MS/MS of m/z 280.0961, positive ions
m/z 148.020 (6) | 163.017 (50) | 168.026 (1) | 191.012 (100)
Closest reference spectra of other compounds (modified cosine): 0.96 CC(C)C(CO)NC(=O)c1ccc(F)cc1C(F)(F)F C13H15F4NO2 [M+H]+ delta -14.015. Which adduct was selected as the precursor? [M+H]+. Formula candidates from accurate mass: C12H13F4NO2 (+2.1 ppm), C17H13NO3 (-2.6 ppm), C12H16F3NOS (-5.9 ppm), C15H12F3NO (+6.2 ppm), C9H17F4NO2S (-10.0 ppm); 30 CHNOPSFCl formulas within 10 ppm. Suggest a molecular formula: C12H13F4NO2. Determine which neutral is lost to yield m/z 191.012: C4H11NO. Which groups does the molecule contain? amide, alcohol, benzene ring, trifluoromethyl, aryl fluoride. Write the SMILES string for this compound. CCC(CO)NC(=O)c1ccc(F)cc1C(F)(F)F. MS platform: Bruker timsTOF Pro 2. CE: 40 eV. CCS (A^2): 151.8.
